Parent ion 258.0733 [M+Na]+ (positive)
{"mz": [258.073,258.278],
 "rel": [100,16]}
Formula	C12H13NO4
Rdbe	7
Instrument	Orbitrap ID-X
Collision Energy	NCE 20/30 merged
